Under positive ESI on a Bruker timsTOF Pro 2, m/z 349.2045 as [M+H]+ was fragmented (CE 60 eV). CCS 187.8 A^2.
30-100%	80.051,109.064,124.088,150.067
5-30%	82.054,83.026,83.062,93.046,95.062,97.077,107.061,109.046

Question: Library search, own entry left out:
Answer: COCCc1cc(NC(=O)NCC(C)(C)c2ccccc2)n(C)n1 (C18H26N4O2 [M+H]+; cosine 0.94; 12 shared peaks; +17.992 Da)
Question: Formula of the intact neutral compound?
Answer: C18H25FN4O2
Question: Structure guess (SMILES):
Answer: c1(CCOC)cc(NC(=O)NCC(C)(C)c2ccccc2F)n(C)n1
